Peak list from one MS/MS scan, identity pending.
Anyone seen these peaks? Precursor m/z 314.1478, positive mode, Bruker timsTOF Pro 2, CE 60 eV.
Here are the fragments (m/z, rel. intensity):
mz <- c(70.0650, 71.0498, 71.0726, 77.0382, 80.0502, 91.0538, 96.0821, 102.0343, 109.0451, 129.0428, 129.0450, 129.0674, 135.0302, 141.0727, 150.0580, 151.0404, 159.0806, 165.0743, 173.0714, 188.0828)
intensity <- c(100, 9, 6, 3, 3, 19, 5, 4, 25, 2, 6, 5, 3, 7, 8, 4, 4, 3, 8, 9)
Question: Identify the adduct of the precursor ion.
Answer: [M+Na]+
Question: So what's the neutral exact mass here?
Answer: 291.1583
Question: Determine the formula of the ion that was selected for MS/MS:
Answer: C15H21N3NaO3+
Question: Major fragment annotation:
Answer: 188.0828 C10H10N3O+, 129.0450 C8H5N2+, 71.0726 C4H9N+, 71.0498 C4H7O+, 70.0650 C4H8N+
Question: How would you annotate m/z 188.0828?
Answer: C10H10N3O+
Question: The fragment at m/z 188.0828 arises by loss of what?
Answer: C5H11NaO2
Question: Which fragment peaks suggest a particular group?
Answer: 70.0650 = pyrrolinium (proline/pyrrolidine immonium)
Question: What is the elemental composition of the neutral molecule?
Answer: C15H21N3O3
Question: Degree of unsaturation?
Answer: 7
Question: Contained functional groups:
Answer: amide; pyrrolidine
Question: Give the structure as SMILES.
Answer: O=C(CC1CCCO1)N1CCCC1c1noc(C2CC2)n1
